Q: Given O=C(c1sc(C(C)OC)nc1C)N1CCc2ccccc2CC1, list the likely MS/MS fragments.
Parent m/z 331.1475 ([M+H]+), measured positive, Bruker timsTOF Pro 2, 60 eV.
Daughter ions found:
BIG PEAKS, over 30% at m/z 73.011, 91.054, 126.038, 129.070.
MID-SIZE PEAKS, 5 to 30% at m/z 116.062, 117.070, 128.062, 131.086.
Ion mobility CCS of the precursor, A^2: 178.7
